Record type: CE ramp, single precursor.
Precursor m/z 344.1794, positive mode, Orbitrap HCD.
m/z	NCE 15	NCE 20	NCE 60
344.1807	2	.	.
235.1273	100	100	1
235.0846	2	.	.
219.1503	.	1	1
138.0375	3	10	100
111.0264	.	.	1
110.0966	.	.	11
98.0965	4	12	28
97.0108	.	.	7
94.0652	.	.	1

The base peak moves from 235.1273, C13H19N2S+, at the lowest energy to 138.0375, C7H8NS+, at the highest.
adduct: [M+H]+
fragments: 235.1273 C13H19N2S+, 138.0375 C7H8NS+, 110.0966 C7H12N+, 98.0965 C6H12N+
formula: C19H25N3OS
smiles: Cc1cccnc1OCC1CCN(Cc2nc3c(s2)CCC3)CC1
